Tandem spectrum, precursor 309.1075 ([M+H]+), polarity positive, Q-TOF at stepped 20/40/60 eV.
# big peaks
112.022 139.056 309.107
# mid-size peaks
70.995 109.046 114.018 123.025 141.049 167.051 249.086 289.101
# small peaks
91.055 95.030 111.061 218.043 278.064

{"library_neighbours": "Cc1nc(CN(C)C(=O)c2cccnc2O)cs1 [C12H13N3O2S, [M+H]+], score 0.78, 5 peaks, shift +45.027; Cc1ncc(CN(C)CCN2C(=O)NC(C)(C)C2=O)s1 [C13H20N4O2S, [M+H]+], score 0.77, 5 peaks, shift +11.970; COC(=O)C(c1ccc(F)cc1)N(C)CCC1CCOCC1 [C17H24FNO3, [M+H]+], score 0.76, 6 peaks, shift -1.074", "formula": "C15H17FN2O2S", "neutral_losses": "FH (hydrogen fluoride) to 289.101", "groups": "ester; methoxy; tertiary amine; benzene ring; thiazole; aryl fluoride", "smiles": "COC(=O)C(c1ccc(F)cc1)N(C)Cc1csc(C)n1"}
